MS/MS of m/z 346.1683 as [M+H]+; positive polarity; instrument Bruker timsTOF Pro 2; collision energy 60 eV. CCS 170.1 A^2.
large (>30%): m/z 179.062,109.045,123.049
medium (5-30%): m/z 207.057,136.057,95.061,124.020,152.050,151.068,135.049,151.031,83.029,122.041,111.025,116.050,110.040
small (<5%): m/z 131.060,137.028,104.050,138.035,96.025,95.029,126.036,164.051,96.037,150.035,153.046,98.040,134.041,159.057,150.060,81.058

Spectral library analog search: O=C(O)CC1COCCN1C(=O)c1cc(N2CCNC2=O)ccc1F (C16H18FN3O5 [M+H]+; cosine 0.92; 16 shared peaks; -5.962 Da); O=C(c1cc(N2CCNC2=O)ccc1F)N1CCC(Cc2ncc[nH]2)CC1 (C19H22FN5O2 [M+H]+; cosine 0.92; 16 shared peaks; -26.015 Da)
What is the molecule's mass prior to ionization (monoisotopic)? 345.1601
Molecular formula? C17H20FN5O2
Fragment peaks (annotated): 179.062 C9H8FN2O+; 123.049 C7H6FN+; 109.045 C7H6F+
Write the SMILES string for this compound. Cn1cc(CCCNC(=O)c2cc(N3CCNC3=O)ccc2F)cn1
